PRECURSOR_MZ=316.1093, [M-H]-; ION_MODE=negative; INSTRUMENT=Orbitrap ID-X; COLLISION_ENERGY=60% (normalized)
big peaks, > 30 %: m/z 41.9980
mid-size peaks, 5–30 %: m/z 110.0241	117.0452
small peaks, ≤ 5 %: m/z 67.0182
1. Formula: C19H15N3O2
2. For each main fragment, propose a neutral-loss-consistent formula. 117.0452 C7H5N2-; 110.0241 C5H4NO2-; 41.9980 CNO-
3. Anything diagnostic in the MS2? 41.9980 = cyanate
4. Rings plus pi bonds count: 14
5. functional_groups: amide, benzene ring, furan, imidazole
6. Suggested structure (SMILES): O=C(NC(c1ccccc1)c1nc2ccccc2[nH]1)c1ccco1
